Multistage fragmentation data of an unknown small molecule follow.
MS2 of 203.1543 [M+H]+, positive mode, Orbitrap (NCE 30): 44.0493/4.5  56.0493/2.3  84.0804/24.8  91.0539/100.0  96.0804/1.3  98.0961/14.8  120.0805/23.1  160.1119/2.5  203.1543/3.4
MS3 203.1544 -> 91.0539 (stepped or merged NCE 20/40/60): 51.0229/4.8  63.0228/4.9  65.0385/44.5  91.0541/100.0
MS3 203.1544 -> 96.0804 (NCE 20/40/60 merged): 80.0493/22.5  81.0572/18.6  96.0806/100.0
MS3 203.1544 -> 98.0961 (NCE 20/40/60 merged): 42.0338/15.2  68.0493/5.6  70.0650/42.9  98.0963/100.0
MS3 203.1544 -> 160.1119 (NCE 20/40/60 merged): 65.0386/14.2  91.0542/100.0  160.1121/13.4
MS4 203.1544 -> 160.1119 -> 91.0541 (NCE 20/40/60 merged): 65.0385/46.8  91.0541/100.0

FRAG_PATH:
C13H19N2+ -(C6H12N2)-> C7H7+
C13H19N2+ -(C7H9N)-> C6H10N+
C13H19N2+ -(C7H7N)-> C6H12N+
C13H19N2+ -(C2H5N)-> C11H14N+ -(C4H7N)-> C7H7+
Question: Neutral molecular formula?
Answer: C13H18N2
Question: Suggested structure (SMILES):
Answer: c1ccc(CN2CC3(CCCN3)C2)cc1
